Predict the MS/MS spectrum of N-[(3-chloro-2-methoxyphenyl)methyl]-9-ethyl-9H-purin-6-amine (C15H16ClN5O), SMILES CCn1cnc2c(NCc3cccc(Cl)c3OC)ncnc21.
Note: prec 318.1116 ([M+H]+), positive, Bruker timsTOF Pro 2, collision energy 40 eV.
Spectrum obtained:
89.039 : 71
91.055 : 172
99.000 : 42
119.050 : 25
125.016 : 1000
127.031 : 145
148.063 : 27
153.019 : 26
155.026 : 441
176.094 : 28
